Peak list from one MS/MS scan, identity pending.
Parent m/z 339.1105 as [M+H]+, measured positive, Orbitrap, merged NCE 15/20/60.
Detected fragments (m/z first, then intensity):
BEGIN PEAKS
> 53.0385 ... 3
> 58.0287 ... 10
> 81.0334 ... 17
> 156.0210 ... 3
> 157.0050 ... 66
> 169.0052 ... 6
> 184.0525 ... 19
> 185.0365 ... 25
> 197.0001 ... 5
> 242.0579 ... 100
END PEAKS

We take [M+H]+, so the intact neutral weighs 339.1105 - 1.0073 = 338.1032 Da.
40 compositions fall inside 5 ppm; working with C16H19ClN2O4 (-0.3 ppm; RDBE 8).
My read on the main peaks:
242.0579 C11H13ClNO3+, loss of C5H7NO
197.0001 C9H6ClO3+, loss of C7H14N2O
185.0365 C9H10ClO2+, loss of C7H10N2O2
184.0525 C9H11ClNO+, loss of C7H9NO3
169.0052 C8H6ClO2+, loss of C8H14N2O2
81.0334 C5H5O+, loss of C11H15ClN2O3
58.0287 C2H4NO+, loss of C14H16ClNO3
Fragment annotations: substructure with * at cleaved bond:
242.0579 *Cc1cc(Cl)c(OCC(N)=O)c(OCC)c1
184.0525 *NCc1cc(Cl)c(*)c(OCC)c1
169.0052 *Oc1c(Cl)cc(*)cc1OCC
81.0334 *Cc1ccco1
What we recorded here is 2-(2-chloro-6-ethoxy-4-{[(furan-2-ylmethyl)amino]methyl}phenoxy)acetamide, with formula C16H19ClN2O4 and SMILES CCOc1cc(CNCc2ccco2)cc(Cl)c1OCC(N)=O.
